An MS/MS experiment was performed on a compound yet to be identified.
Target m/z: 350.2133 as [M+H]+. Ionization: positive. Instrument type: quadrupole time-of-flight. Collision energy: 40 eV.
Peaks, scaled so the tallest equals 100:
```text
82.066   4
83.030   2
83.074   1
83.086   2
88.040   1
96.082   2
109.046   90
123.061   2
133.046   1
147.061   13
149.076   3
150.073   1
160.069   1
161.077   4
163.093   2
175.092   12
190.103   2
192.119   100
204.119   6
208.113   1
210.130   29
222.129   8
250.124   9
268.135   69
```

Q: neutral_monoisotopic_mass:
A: 349.2053
Q: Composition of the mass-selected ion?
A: C20H29FNO3+
Q: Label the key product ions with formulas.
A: 268.135 C14H19FNO3+, 210.130 C12H17FNO+, 192.119 C12H15FN+, 147.061 C10H8F+, 109.046 C7H6F+
Q: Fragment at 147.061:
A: C10H8F+
Q: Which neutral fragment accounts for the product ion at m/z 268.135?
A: C6H10
Q: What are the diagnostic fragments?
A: 109.046 = fluorobenzyl
Q: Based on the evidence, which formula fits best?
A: C20H28FNO3
Q: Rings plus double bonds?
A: 7
Q: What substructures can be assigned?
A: amide, alcohol, benzene ring, pyrrolidine, aryl fluoride
Q: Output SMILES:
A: O=C(COC1CCCCC1)N1CCC(CO)(Cc2ccc(F)cc2)C1
Q: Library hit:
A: 2-(cyclohexyloxy)-1-{3-[(4-fluorophenyl)methyl]-3-(hydroxymethyl)pyrrolidin-1-yl}ethan-1-one
